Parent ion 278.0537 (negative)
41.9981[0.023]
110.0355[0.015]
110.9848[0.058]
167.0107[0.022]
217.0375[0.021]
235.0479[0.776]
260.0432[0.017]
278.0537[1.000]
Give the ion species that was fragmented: [M-H]-
Possible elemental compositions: C6H5F4N9 (+2.1 ppm), C8H17ClF2NO3P (+2.6 ppm), C8H14N3O6P (-3.7 ppm); 19 CHNOPSFCl formulas within 5 ppm
Give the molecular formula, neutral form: C8H14N3O6P
Major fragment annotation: 235.0479 C7H12N2O5P-, 110.9848 CH4O4P-
How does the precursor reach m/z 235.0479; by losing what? CHNO
Class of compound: Organoheterocyclic compounds > Diazines > Pyrimidines and pyrimidine derivatives
What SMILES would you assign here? Nc1ccn(CC(CO)OCP(=O)(O)O)c(=O)n1
Identify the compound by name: Cidofovir
Instrument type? Orbitrap ID-X
Energy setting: 20% (normalized)
